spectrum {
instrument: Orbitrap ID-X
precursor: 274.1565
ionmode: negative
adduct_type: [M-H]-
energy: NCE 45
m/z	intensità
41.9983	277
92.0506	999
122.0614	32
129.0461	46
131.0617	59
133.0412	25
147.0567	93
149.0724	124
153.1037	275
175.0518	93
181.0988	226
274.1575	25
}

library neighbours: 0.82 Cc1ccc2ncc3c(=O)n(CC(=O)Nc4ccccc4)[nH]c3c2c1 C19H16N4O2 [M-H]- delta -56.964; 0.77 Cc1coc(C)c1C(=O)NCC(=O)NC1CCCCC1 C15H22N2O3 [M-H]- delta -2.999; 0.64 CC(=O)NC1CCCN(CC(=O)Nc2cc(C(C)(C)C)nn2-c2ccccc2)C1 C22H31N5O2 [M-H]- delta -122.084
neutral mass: 275.1634
formula: C15H21N3O2
diagnostic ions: 41.9983 = cyanate
smiles: Cc1ncccc1C(=O)NCC(=O)NC1CCCCC1
